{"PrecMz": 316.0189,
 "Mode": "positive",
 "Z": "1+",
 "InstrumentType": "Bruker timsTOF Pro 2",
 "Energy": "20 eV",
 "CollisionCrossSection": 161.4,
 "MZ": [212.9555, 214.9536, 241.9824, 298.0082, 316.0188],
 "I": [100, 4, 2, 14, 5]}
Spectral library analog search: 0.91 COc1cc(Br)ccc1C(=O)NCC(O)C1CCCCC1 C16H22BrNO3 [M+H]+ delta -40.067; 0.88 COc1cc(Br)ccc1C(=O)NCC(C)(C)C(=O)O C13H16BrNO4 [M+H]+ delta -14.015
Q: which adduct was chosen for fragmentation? [M+H]+
Molecular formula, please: C12H14BrNO4
What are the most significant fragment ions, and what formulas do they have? 298.0082 C12H13BrNO3+; 212.9555 C8H6BrO2+
Groups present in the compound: carboxylic acid; amide; methoxy; benzene ring; aryl bromide
Structural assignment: COc1cc(Br)ccc1C(=O)NCC(C)C(=O)O
